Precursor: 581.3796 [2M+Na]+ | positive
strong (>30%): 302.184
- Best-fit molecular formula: C15H25N3O2
- Any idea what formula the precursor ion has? C30H50N6NaO4+
- MS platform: Bruker timsTOF Pro 2
- Which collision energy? 20 eV
- Collision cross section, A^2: 246.6
